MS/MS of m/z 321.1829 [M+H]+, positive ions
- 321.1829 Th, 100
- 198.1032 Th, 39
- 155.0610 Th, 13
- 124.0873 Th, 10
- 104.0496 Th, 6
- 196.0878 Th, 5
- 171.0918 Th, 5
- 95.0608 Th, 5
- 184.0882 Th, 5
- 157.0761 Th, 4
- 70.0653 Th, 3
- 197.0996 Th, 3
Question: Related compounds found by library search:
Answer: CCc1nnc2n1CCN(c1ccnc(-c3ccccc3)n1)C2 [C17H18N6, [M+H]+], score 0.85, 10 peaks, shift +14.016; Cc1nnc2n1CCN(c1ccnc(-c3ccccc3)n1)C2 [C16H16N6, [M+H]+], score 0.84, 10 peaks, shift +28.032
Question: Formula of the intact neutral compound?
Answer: C18H20N6
Question: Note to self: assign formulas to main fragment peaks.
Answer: 198.1032 C12H12N3+; 196.0878 C12H10N3+; 155.0610 C10H7N2+; 124.0873 C6H10N3+; 95.0608 C5H7N2+
Question: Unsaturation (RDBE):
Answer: 12
Question: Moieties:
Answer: benzene ring, pyrimidine
Question: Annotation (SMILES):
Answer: c12nnc(C(C)C)n1CCN(c1ccnc(-c3ccccc3)n1)C2
Question: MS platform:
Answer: Bruker timsTOF Pro 2
Question: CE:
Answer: stepped 20/40/60 eV
Question: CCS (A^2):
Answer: 179.3
